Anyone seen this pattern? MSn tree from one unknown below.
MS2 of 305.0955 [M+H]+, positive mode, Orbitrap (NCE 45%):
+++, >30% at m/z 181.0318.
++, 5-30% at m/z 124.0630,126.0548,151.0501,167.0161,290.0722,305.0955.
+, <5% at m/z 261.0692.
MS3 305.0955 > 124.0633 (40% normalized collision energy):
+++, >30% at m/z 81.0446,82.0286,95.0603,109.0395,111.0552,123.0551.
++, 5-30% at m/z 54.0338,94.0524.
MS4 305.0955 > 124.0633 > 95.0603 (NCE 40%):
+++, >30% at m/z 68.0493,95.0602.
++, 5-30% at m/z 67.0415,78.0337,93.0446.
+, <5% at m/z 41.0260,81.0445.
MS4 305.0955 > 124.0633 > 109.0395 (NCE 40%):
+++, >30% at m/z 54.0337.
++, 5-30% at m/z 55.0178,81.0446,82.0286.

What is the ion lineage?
C15H17N2O3S+ -(C9H9O2S)-> C6H8N2O+ -(CHO)-> C5H7N2+
C15H17N2O3S+ -(C9H9O2S)-> C6H8N2O+ -(CH3)-> C5H5N2O+
Formula	C15H16N2O3S
Smiles	COc1ccc(NC(=O)c2ccc(SC)cc2OC)cn1
